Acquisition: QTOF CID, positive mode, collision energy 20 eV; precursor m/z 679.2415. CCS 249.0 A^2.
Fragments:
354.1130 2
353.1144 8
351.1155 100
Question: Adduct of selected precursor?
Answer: [2M+Na]+
Question: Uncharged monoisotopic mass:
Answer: 328.1257
Question: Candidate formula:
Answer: C15H21FN2O3S
